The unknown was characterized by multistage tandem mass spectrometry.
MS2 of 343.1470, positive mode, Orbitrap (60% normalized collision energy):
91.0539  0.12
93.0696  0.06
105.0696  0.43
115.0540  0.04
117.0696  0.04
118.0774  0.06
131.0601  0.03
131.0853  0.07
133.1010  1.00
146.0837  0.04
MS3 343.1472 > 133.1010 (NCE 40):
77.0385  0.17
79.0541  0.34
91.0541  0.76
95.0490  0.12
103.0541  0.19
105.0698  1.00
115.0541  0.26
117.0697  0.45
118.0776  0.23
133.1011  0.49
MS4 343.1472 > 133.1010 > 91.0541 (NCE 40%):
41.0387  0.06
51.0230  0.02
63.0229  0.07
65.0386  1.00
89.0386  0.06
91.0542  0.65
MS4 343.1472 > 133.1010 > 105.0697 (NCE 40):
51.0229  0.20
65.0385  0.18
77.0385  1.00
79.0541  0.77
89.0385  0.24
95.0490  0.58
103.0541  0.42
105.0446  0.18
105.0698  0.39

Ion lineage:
C19H23N2O2S+ -(C9H10N2O2S)-> C10H13+ -(C3H6)-> C7H7+
C19H23N2O2S+ -(C9H10N2O2S)-> C10H13+ -(C2H4)-> C8H9+
adduct	[M+H]+
formula	C19H22N2O2S
smiles	Cc1cc2c(cc1C)ncn2S(=O)(=O)c1c(C)c(C)cc(C)c1C
